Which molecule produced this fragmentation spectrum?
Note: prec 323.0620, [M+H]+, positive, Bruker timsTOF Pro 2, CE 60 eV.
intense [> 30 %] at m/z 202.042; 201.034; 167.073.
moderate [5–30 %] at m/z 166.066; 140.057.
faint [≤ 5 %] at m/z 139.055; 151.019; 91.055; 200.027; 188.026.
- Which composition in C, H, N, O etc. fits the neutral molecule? C15H15ClN2O2S
- In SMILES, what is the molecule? O=S1(=O)CCCN1Cc1cccc(-c2cc(Cl)ccn2)c1
